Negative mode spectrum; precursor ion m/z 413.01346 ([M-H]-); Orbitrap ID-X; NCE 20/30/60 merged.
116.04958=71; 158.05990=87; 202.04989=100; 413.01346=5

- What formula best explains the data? C19H15BrN2O4
- Which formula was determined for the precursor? C19H14BrN2O4-
- Best-matching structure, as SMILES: CC(=O)c1cc(C(=O)OCC(=O)Nc2cccc(Br)c2)c2ccccn12
